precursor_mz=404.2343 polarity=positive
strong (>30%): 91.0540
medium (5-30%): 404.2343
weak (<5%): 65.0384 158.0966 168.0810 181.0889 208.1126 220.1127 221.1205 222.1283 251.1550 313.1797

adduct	[M+H]+
formula	C25H29N3O2
fragments	313.1797 C18H23N3O2+; 221.1205 C16H15N+; 91.0540 C7H7+
diagnostic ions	91.0540 = benzyl/tropylium
class	Indoloquinolines
groups	tertiary amine; carbamate; benzene ring; indole; piperidine
name	metergoline
smiles	CN1CC(CNC(=O)OCc2ccccc2)CC2c3cccc4c3c(cn4C)CC21
instrument	Orbitrap ID-X
collision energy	NCE 20/45/60 merged
